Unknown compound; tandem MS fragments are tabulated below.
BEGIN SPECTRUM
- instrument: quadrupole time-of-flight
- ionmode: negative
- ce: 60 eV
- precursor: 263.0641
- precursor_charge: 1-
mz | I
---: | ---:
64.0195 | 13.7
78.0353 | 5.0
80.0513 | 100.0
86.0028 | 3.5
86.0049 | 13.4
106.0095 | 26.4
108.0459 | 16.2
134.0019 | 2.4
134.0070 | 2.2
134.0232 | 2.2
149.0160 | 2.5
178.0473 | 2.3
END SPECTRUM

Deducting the [M-H]- adduct from the precursor gives 263.0641 + 1.0073 = 264.0714 Da.
Of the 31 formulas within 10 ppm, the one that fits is C13H10F2N2O2 (+1.3 ppm, RDBE 9).
Explaining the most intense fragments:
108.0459 C6H6NO-, loss of C7H3F2NO
106.0095 C6HFN-, loss of C7H8FNO2
86.0028 C6N-, loss of C7H9F2NO2
78.0353 C5H4N-, loss of C8H5F2NO2
64.0195 C4H2N-, loss of C9H7F2NO2
Rough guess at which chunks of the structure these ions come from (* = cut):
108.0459 *c1ccn(C)c(=O)c1
Output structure Cn1ccc(C(=O)Nc2ccc(F)c(F)c2)cc1=O, formula C13H10F2N2O2.
